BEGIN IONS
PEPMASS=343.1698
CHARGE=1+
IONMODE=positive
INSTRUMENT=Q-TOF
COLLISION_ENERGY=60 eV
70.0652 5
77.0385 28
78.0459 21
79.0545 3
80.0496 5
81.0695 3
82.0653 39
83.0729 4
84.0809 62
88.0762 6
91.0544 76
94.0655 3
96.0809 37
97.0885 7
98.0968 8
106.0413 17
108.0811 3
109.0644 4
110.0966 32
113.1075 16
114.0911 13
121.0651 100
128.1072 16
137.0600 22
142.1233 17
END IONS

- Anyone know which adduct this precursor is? [M+H]+
- Neutral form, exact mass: 342.1613
- Ion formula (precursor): C16H27N2O4S+
- Key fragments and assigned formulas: 121.0651 C8H9O+, 91.0544 C7H7+, 84.0809 C5H10N+
- Determine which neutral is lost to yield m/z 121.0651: C8H18N2O3S
- Do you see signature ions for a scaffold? 84.0809 = tetrahydropyridinium (piperidine type), 77.0385 = phenyl
- Composition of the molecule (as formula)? C16H26N2O4S
- Unsaturation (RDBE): 5
- Structural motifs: methoxy, tertiary amine, sulfonamide, benzene ring, piperidine
- Annotated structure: COCCN1CCCC(NS(=O)(=O)c2ccc(OC)cc2C)C1
